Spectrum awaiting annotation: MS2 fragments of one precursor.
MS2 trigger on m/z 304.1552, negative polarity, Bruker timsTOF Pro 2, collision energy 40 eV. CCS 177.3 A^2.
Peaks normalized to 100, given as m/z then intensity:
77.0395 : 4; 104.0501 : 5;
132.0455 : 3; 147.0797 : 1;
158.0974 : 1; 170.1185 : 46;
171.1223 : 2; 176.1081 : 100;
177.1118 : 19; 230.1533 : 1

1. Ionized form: [M-H]-
2. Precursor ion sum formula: C17H22NO4-
3. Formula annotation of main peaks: 176.1081 C11H14NO-; 170.1185 C9H16NO2-; 132.0455 C8H6NO-; 104.0501 C7H6N-; 77.0395 C6H5-
4. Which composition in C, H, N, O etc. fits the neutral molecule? C17H23NO4
5. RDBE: 7
6. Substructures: carboxylic acid, amide, benzene ring
7. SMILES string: CC(C)(C(=O)NCc1cccc(C(=O)O)c1)C1CCCCO1
